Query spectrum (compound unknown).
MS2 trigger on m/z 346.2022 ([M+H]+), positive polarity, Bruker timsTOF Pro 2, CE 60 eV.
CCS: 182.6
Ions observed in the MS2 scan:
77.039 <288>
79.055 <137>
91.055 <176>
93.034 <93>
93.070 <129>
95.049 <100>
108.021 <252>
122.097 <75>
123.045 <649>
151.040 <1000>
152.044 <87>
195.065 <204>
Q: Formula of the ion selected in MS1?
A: C20H28NO4+
Q: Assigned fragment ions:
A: 195.065 C10H11O4+; 151.040 C8H7O3+; 123.045 C7H7O2+; 95.049 C6H7O+; 93.070 C7H9+; 91.055 C7H7+; 79.055 C6H7+; 77.039 C6H5+
Q: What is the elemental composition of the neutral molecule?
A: C20H27NO4
Q: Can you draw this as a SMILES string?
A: COc1ccc(C(=O)N2CCCC3(CC=CCC3)C2)cc1OCCO
